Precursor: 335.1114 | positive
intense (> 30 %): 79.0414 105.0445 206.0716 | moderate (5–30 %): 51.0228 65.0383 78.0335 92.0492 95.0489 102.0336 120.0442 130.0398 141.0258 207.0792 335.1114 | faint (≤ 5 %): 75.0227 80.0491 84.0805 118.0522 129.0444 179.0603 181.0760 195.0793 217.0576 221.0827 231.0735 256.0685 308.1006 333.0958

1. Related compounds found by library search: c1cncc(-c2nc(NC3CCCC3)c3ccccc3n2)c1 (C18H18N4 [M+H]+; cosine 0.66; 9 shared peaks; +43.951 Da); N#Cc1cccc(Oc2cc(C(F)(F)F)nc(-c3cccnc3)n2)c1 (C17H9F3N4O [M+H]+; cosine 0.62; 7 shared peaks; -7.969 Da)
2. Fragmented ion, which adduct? [M+H]+
3. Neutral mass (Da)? 334.1030
4. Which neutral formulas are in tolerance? C14H18N6S2 (+2.1 ppm), C19H12F2N4 (+3.4 ppm), C13H23ClN4S2 (-3.4 ppm); 43 CHNOPSFCl formulas within 5 ppm
5. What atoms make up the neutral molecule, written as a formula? C19H12F2N4
6. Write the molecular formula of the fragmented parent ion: C19H13F2N4+
7. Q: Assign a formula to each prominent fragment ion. 207.0792 C13H9N3+; 206.0716 C13H8N3+; 92.0492 C6H6N+; 78.0335 C5H4N+
8. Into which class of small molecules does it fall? Pyrimidines and pyrimidine derivatives
9. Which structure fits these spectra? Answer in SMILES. Fc1ccc(Nc2nc(-c3ccncc3)nc3ccccc23)cc1F
10. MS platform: Orbitrap ID-X
11. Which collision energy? NCE 75
